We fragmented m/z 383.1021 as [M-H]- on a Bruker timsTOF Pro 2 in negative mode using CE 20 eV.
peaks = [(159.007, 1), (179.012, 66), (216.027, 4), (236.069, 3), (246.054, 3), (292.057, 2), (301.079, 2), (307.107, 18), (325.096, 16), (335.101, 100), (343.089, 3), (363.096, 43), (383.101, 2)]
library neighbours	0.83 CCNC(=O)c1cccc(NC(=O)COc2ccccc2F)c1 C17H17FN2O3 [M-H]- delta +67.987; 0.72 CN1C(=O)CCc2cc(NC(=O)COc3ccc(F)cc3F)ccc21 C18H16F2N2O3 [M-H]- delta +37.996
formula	C18H16F4N2O3
fragments	363.096 C18H14F3N2O3-, 335.101 C17H14F3N2O2-, 325.096 C16H13F4N2O-, 179.012 C7H3F4O-
neutral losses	FH (hydrogen fluoride) to 363.096
smiles	CCNC(=O)c1cccc(NC(=O)COc2ccc(C(F)(F)F)cc2F)c1
name	N-ethyl-3-{2-[2-fluoro-4-(trifluoromethyl)phenoxy]acetamido}benzamide
